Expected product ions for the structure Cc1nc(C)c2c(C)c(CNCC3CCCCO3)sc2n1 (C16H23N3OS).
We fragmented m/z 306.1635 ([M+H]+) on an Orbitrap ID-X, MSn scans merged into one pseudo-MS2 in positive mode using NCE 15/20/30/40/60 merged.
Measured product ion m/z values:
44.9794(3) 65.0386(15)[C5H5+] 79.0542(5)[C6H7+] 89.0385(3) 90.0464(3) 91.0542(5) 95.0491(2)[C6H7O+] 109.0106(4) 116.0494(2) 117.0573(5) 123.0263(3) 128.1068(8)[C7H14NO+] 130.0651(2) 148.0215(2)[C8H6NS+] 149.0294(4) 150.0371(33) 164.0528(18) 191.0636(100)[C10H11N2S+] 306.1631(3)[C16H24N3OS+]
